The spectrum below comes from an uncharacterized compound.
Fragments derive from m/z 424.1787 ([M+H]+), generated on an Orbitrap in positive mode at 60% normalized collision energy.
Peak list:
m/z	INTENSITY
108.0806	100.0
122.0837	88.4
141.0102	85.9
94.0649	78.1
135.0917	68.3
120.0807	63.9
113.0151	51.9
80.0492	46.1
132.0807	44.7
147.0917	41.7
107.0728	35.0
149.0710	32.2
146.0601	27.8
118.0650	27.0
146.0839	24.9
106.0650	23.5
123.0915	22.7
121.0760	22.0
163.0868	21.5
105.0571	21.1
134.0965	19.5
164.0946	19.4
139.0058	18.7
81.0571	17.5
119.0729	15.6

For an [M+H]+ ion, the uncharged species has mass 424.1787 - 1.0073 = 423.1714 Da.
formula_candidates=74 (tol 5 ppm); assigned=C24H26ClN3O2; error=+0.2 ppm; rdbe=13
Given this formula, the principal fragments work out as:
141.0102 C7H6ClO+, loss of C17H21N3O
135.0917 C8H11N2+, loss of C16H16ClNO2
122.0837 C7H10N2+, loss of C17H17ClNO2
108.0806 C7H10N+, loss of C17H17ClN2O2
94.0649 C6H8N+, loss of C18H19ClN2O2
Verdict: Cn1cccc1C(CNC(=O)COc1ccc(Cl)cc1)N1CCc2ccccc2C1 (formula C24H26ClN3O2).
